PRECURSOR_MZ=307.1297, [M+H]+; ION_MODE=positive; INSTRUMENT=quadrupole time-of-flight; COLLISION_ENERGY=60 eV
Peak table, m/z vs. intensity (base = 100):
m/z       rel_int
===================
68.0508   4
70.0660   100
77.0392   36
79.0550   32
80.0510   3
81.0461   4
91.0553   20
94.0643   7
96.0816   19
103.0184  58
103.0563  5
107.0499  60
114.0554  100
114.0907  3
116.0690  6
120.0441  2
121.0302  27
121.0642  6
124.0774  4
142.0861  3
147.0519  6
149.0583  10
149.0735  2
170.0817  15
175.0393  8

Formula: C15H18N2O5
Name: (2R)-1-[3-(4-carbamoylphenoxy)propanoyl]pyrrolidine-2-carboxylic acid
Smiles: NC(=O)c1ccc(OCCC(=O)N2CCCC2C(=O)O)cc1
